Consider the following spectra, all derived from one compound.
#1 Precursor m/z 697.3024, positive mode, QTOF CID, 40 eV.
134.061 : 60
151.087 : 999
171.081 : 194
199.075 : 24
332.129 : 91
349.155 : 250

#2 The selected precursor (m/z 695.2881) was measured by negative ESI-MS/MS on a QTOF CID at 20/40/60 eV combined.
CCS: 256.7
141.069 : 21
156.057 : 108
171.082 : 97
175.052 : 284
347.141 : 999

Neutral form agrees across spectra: 348.1476 from 697.3024 as [2M+H]+, 348.1477 from 695.2881 as [2M-H]-.
{"formula": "C21H20N2O3", "fragments": "from the [2M+H]+ precursor, 349.155 C21H21N2O3+; 332.129 C21H18NO3+; 171.081 C12H11O+; 151.087 C8H11N2O+; 134.061 C8H8NO+", "smiles": "COc1ccc2cccc(CC(=O)Nc3ccc(C(N)=O)c(C)c3)c2c1"}
